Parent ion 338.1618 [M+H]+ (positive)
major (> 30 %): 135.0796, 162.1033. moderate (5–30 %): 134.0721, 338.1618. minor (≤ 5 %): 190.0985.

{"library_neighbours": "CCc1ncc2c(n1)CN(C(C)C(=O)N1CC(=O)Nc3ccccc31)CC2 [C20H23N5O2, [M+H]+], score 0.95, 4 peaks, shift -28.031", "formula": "C18H19N5O2", "fragments": "190.0985 C10H12N3O+, 162.1033 C9H12N3+, 134.0721 C7H8N3+", "smiles": "CC(C(=O)N1CC(=O)Nc2ccccc21)N1CCc2cncnc2C1", "instrument": "Bruker timsTOF Pro 2", "collision_energy": "20 eV", "ccs": "180.4"}
